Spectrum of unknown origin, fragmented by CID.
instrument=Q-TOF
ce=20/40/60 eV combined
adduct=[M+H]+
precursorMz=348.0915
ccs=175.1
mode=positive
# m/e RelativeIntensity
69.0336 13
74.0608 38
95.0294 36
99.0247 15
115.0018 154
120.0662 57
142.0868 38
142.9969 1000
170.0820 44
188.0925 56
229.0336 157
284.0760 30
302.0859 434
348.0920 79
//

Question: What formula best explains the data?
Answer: C14H18FNO6S
Question: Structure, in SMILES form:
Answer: CC(CC(=O)NCC(C)(O)C(=O)O)S(=O)(=O)c1ccc(F)cc1
